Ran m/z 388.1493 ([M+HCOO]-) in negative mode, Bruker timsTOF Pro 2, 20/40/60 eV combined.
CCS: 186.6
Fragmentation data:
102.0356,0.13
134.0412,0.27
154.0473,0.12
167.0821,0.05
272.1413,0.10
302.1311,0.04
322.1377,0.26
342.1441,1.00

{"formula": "C16H20F3N3O2", "rdbe": "7", "smiles": "O=C(NCCCN1CCCC1=O)NC(c1ccccc1)C(F)(F)F"}
